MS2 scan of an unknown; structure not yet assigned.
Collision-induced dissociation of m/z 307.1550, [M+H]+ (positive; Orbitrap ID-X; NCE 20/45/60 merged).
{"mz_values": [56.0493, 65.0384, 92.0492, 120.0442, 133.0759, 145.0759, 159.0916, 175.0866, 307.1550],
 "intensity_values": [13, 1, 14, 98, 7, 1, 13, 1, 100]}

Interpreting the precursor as [M+H]+ gives M = 307.1550 - 1.0073, i.e. 306.1477 Da.
Candidate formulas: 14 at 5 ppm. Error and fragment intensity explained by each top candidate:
C8H16F2N10O +0.2 ppm, 100%
C18H18N4O -1.1 ppm, 100%
C10H20ClFN8 -2.0 ppm, 86%
C12H23ClF4N2 -2.8 ppm, 66%
C15H19FN4O2 -4.8 ppm, 100%
Candidate C18H18N4O preferred (-1.1 ppm, RDBE 12); candidates such as C8H16F2N10O achieve the same coverage only with more heteroatom kinds.
How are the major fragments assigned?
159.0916 C10H11N2+, loss of C8H8N2O
133.0759 C8H9N2+, loss of C10H10N2O
120.0442 C7H6NO+, loss of C11H13N3
92.0492 C6H6N+, loss of C12H13N3O
56.0493 C3H6N+, loss of C15H13N3O
Substructure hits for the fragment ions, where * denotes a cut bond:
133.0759 *n1c(C)nc2ccccc21
120.0442 *C(=O)Cc1cccnc1
92.0492 *Cc1cccnc1
56.0493 *C1CN(*)C1
Result: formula C18H18N4O, SMILES Cc1nc2ccccc2n1C1CN(C(=O)Cc2cccnc2)C1
